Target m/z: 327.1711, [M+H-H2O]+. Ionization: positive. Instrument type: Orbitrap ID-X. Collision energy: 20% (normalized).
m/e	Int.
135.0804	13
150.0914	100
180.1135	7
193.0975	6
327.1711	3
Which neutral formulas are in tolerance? C19H24N2O4 (+2.3 ppm), C9H25FN8O3S (-3.0 ppm), C9H22F2N8O4 (+3.4 ppm); 27 CHNOPSFCl formulas within 5 ppm
What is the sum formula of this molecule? C19H24N2O4
Major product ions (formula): 193.0975 C10H13N2O2+; 150.0914 C9H12NO+; 135.0804 C9H11O+
Write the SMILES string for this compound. COc1cccc(C(O)CNC(=O)NC(C)c2cccc(OC)c2)c1
